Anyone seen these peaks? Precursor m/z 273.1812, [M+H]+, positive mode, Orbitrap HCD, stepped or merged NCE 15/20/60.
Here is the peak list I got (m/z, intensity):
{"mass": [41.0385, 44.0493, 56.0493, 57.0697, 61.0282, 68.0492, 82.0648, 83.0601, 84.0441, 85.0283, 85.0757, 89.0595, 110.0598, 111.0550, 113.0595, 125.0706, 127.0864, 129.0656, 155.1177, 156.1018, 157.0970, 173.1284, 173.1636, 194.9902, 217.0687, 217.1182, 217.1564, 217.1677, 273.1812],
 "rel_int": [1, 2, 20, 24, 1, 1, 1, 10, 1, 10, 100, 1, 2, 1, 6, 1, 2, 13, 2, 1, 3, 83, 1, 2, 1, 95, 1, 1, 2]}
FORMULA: C13H24N2O4
PRECURSOR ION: C13H25N2O4+
NEUTRAL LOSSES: C4H8 (butene) to 217.1182; C5H8O2 (a Boc group, as isobutene + CO2) to 173.1284
GROUPS: ester, secondary amine, carbamate, piperazine
SMILES: CCOC(=O)CC1CN(C(=O)OC(C)(C)C)CCN1
